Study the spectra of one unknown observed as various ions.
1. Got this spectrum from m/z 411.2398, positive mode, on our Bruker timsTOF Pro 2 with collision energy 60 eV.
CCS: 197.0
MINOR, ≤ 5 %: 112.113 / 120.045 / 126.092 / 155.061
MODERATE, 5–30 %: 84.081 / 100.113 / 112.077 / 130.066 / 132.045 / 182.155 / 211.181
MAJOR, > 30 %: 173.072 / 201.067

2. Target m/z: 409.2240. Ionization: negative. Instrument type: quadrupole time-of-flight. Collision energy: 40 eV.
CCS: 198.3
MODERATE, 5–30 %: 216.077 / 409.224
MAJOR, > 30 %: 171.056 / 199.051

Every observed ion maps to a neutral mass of 410.2325 from 411.2398 as [M+H]+, 410.2313 from 409.2240 as [M-H]-.
What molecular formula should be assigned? C23H30N4O3. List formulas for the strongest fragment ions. from the [M-H]- precursor, 216.077 C11H10N3O2-; 199.051 C11H7N2O2-; 171.056 C10H7N2O-. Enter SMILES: O=C(CCc1nc2ccccc2c(=O)[nH]1)N1CCC(C(=O)N2CCCCCC2)CC1. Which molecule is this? 2-{3-[4-(azepane-1-carbonyl)piperidin-1-yl]-3-oxopropyl}-3,4-dihydroquinazolin-4-one.
